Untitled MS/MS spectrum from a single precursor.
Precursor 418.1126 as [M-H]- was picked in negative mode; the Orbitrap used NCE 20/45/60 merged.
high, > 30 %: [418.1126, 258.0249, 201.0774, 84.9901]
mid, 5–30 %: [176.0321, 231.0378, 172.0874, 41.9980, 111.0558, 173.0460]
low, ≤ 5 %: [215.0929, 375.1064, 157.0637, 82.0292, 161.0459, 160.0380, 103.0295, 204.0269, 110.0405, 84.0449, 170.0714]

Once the [M-H]- adduct is accounted for, M = 418.1126 + 1.0073 = 419.1199 Da.
Only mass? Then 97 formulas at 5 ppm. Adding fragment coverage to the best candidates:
C15H20F6N3O2P +0.3 ppm, 100%
C14H17ClF3N9O +0.5 ppm, 100%
C13H17F3N9O2P +0.9 ppm, 100%
C19H16F3N5O3 -1.5 ppm, 100%
Tie-break: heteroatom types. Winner C19H16F3N5O3 (-1.5 ppm, RDBE 13); runner-up C15H20F6N3O2P needs more element kinds.
MS2 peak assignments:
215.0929 C11H11N4O-, loss of C8H4F3NO2
201.0774 C10H9N4O-, loss of C9H6F3NO2
173.0460 C8H5N4O-, loss of C11H10F3NO2
161.0459 C7H5N4O-, loss of C12H10F3NO2
84.9901 CF3O-, loss of C18H15N5O2
41.9980 CNO-, loss of C18H15F3N4O2; cyanate
Substructures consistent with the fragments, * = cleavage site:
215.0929 *Cn1nc(-c2cccnc2)n(C2CC2)c1=O
201.0774 *n1nc(-c2cccnc2)n(C2CC2)c1=O
173.0460 *Cn1nc(-c2cccnc2)n(*)c1=O
161.0459 *n1nc(-c2cccnc2)n(*)c1=O
Record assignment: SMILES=n1(C2CC2)c(-c2cccnc2)nn(CC(=O)Nc2ccc(OC(F)(F)F)cc2)c1=O; formula=C19H16F3N5O3
